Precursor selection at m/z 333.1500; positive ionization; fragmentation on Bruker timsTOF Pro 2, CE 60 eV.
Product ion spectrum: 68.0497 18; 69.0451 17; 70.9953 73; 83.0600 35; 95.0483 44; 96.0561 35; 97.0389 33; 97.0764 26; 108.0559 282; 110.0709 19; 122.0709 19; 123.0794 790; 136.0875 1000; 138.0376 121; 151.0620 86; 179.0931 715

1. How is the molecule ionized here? [M+H]+
2. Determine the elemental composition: C15H20N6OS
3. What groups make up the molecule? urea, thiazole
4. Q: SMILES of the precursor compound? O=C(NCCc1nnc2n1CCC2)NCc1csc(C2CC2)n1
